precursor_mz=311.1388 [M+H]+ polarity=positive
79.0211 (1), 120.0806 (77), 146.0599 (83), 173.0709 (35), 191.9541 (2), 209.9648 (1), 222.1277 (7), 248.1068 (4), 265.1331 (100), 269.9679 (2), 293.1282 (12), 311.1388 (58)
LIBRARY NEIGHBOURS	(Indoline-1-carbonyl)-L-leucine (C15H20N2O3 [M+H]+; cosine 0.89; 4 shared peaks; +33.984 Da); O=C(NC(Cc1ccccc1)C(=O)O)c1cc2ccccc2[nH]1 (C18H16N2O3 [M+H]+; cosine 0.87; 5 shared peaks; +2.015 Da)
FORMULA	C18H18N2O3
PRECURSOR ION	C18H19N2O3+
FRAGMENTS	265.1331 C17H17N2O+, 146.0599 C9H8NO+, 120.0806 C8H10N+
DIAGNOSTIC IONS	120.0806 = phenylalanine immonium
RDBE	11
SMILES	O=C(O)C(Cc1ccccc1)NC(=O)N1CCc2ccccc21
INSTRUMENT	Orbitrap ID-X
COLLISION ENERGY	NCE 15%
